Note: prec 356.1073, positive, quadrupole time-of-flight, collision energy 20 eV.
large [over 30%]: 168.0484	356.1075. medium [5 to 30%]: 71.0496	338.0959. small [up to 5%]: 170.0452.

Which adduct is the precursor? [M+H]+. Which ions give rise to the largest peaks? 338.0959 C18H16N3O2S+; 168.0484 C8H10NOS+; 71.0496 C4H7O+. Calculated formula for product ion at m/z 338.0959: C18H16N3O2S+. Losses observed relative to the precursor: H2O (water) to 338.0959. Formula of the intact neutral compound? C18H17N3O3S. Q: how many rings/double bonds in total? 12. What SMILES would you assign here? c1cnc(Oc2cccc(OCc3csc(C4CCCO4)n3)c2)nc1. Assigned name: 2-(3-{[2-(oxolan-2-yl)-1,3-thiazol-4-yl]methoxy}phenoxy)pyrimidine.
